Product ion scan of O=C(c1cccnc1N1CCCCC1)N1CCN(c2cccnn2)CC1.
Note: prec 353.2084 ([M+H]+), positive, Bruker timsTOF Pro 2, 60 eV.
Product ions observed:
+++ (> 30 %): 161.071 [C9H9N2O+]; 133.076 [C8H9N2+]; 171.092 [C11H11N2+]; 189.103 [C11H13N2O+]
++ (5–30 %): 147.056 [C8H7N2O+]; 92.050; 131.060 [C8H7N2+]; 135.055 [C7H7N2O+]
CCS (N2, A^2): 175.5
